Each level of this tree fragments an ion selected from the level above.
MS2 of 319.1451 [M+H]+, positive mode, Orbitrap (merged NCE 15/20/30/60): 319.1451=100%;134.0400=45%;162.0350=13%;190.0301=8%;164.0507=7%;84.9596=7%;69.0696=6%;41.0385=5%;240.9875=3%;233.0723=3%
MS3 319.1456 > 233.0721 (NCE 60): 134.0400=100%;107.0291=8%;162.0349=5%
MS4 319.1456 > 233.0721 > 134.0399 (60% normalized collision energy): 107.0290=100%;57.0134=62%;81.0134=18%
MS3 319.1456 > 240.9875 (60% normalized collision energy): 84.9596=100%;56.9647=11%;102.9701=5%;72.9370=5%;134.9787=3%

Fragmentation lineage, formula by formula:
C17H20FN2O3+ -(C5H10O)-> C12H10FN2O2+ -(C4H5NO2)-> C8H5FN+
FORMULA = C17H19FN2O3
SMILES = C1(C)(CC)COCCN1C(=O)c1cc(=O)[nH]c2ccc(F)cc12
